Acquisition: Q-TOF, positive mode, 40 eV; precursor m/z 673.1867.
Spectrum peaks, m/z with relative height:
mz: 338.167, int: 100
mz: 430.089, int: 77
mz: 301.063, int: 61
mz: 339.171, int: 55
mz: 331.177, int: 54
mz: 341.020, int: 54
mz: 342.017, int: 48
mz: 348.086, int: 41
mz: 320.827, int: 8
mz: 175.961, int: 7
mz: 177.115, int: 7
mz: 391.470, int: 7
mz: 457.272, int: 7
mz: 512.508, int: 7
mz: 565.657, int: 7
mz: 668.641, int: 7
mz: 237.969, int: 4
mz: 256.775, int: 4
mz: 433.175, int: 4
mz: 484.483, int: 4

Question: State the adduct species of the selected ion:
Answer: [2M+Na]+
Question: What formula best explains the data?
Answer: C15H19NO5S
Question: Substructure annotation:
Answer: carboxylic acid, amide, sulfone, benzene ring
Question: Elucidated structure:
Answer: Cc1ccc(NC(=O)CS(=O)(=O)C2CCCC2)cc1C(=O)O
